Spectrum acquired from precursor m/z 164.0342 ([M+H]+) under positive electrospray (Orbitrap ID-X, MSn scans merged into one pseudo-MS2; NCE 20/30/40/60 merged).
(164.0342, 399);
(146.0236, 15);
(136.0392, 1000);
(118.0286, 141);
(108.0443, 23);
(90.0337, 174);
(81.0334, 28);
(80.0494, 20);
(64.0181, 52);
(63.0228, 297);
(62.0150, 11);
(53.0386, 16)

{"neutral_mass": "163.0269", "formula": "C8H5NO3", "neutral_losses": "CO (carbon monoxide) to 136.0392; CH2O2 (formic acid (or H2O + CO)) to 118.0286", "groups": "carboxylic acid, pyridine, furan", "smiles": "O=C(O)c1nccc2occc12"}
